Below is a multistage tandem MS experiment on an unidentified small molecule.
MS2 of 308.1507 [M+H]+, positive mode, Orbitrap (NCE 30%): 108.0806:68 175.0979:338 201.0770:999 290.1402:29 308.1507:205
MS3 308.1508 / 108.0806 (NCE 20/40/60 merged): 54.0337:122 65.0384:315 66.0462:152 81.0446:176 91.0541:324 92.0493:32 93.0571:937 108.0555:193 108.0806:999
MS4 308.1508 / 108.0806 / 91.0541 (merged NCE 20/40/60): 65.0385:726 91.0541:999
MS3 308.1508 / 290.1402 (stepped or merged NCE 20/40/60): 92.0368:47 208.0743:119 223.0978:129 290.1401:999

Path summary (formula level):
C17H18N5O+, minus C10H8N4O gives C7H10N+, minus H3N gives C7H7+
C17H18N5O+, minus H2O gives C17H16N5+
Neutral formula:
C17H17N5O
2D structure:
Cc1ccc(NC(=O)Nc2cccn3nc(C4CC4)nc23)cc1
Give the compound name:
3-{2-CYCLOPROPYL-[1,2,4]TRIAZOLO[1,5-A]PYRIDIN-8-YL}-1-(4-METHYLPHENYL)UREA
